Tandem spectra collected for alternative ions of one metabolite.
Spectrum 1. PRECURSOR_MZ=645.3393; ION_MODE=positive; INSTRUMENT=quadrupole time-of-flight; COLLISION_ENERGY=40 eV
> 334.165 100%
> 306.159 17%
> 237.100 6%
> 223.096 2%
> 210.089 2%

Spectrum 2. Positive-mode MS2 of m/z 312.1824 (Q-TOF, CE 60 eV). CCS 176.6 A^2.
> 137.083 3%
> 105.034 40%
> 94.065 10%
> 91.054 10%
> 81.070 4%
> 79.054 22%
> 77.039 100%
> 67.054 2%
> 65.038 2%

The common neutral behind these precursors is 311.1750 from 645.3393 as [2M+Na]+, 311.1751 from 312.1824 as [M+H]+.
Q: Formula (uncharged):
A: C17H21N5O
Q: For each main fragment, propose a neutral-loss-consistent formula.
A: from the [M+H]+ precursor, 137.083 C6H9N4+; 105.034 C7H5O+; 94.065 C6H8N+; 79.054 C6H7+; 77.039 C6H5+
Q: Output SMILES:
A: O=C(NC1(c2nnn(CC3CC3)n2)CCCC1)c1ccccc1
